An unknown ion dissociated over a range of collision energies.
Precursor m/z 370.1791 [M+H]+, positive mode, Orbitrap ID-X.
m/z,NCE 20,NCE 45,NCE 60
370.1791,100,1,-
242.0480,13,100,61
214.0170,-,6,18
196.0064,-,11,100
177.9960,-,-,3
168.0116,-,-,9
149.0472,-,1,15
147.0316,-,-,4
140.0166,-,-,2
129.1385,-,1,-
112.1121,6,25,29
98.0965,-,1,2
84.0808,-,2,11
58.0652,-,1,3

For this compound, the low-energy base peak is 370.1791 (C17H28N3O4S+) and the high-energy base peak is 196.0064 (C8H6NO3S+).
Fragments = 242.0480 C10H12NO4S+, 214.0170 C8H8NO4S+, 196.0064 C8H6NO3S+, 149.0472 C8H7NO2+, 112.1121 C7H14N+, 84.0808 C5H10N+
Formula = C17H27N3O4S
Smiles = CCN1CCCC1CNC(=O)c1cc(S(=O)(=O)CC)c(N)cc1OC
Name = amisulpride
